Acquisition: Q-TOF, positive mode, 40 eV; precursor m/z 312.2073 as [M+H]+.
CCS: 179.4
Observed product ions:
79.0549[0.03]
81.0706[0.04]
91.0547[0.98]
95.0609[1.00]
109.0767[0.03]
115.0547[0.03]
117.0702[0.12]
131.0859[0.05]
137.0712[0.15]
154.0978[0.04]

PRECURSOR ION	C19H26N3O+
DIAGNOSTIC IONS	91.0547 = benzyl/tropylium
FORMULA	C19H25N3O
RDBE	9
GROUPS	amide; benzene ring; pyrazole
SMILES	Cn1cc(CCC(=O)NCC2(Cc3ccccc3)CCC2)cn1
